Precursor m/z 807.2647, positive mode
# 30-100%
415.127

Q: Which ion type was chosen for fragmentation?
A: [2M+Na]+
Q: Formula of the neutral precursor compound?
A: C22H20N2O5
Q: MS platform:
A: Bruker timsTOF Pro 2
Q: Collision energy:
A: 20 eV
Q: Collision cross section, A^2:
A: 281.4
